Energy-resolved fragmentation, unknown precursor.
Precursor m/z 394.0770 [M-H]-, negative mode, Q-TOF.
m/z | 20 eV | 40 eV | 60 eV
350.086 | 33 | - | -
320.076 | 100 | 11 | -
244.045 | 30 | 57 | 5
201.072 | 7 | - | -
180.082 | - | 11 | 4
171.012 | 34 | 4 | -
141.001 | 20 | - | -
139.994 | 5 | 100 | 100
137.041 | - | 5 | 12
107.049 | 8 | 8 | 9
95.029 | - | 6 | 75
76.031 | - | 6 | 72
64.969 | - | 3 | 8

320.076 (C16H15FNO3S-) rules the low-energy spectrum, and 139.994 (C6H4O2S-) rules the high-energy one.
- Which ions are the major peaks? 350.086 C17H17FNO4S-; 320.076 C16H15FNO3S-; 244.045 C10H11FNO3S-; 171.012 C7H7O3S-; 141.001 C6H5O2S-; 139.994 C6H4O2S-; 137.041 C8H6FO-; 95.029 C6H4F-
- So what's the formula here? C18H18FNO6S
- Structure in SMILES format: C1OCCN(S(=O)(=O)c2ccc(OC)c(C(=O)O)c2)C1c1cccc(F)c1
